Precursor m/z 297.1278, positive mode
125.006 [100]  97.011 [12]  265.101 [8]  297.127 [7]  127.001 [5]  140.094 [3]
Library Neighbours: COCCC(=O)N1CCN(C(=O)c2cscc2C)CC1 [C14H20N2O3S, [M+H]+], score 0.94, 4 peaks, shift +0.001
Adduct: [M+H]+
Neutral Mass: 296.1195
Formula: C14H20N2O3S
Precursor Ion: C14H21N2O3S+
Fragments: 265.101 C13H17N2O2S+, 125.006 C6H5OS+, 97.011 C5H5S+
Neutral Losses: CH4O (methanol) to 265.101
Smiles: COCCN1CCCN(C(=O)c2cscc2C)CC1=O
Instrument: Bruker timsTOF Pro 2
Collision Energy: 20/40/60 eV combined
Ccs: 164.0
